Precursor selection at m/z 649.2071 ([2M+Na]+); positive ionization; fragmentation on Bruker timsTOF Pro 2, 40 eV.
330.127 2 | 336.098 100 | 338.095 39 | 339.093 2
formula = C15H20ClNO4
precursor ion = C30H40Cl2N2NaO8+
